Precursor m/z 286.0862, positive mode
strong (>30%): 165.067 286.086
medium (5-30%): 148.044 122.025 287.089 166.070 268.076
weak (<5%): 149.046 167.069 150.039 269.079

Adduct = [M+H]+
Formula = C11H15N3O4S
Fragments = 268.076 C11H14N3O3S+, 165.067 C8H9N2O2+, 148.044 C5H10NO2S+, 122.025 C6H4NO2+
Neutral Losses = H2O (water) to 268.076
Groups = amide, sulfonamide, pyridine
Smiles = O=C(NCCN1CCCS1(=O)=O)c1cccnc1O
Instrument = Bruker timsTOF Pro 2
Collision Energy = 20 eV
Ccs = 158.5
